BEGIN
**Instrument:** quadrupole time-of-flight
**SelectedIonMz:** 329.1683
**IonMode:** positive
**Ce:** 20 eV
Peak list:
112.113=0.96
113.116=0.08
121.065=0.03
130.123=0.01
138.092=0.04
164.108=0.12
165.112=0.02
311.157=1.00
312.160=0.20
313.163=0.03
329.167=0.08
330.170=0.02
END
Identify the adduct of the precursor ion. [M+H]+. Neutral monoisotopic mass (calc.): 328.1598. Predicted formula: C16H22F2N2O3. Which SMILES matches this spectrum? CC(C)(O)C1CCCN1C(=O)NCCOc1ccc(F)cc1F.
